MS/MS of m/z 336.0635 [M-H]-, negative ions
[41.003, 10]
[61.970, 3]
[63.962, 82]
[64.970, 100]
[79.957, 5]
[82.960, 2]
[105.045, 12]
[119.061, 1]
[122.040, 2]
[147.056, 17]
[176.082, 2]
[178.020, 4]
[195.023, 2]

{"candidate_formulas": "C12H14F3N3O3S (-0.1 ppm), C17H17ClFNOS (+1.3 ppm), C9H13ClFN7O4 (+1.8 ppm), C8H21FN3O4PS2 (+3.7 ppm); 43 CHNOPSFCl formulas within 5 ppm", "formula": "C12H14F3N3O3S", "smiles": "Cn1nccc1-c1ccc(CNS(=O)(=O)CCC(F)(F)F)o1", "instrument": "Orbitrap ID-X", "collision_energy": "60% (normalized)"}
